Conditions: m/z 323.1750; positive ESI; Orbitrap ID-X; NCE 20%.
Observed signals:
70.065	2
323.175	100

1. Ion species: [M+H]+
2. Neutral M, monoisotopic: 322.1681
3. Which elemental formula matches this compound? C20H22N2O2
4. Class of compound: Gelsemium alkaloids
5. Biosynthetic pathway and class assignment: Alkaloids / Tryptophan alkaloids
6. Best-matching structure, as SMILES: C=CC12CN(C)C3C4COC(CC41)C1(C(=O)Nc4ccccc41)C32
7. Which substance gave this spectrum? Gelsemine
8. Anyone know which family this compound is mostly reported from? Gelsemiaceae
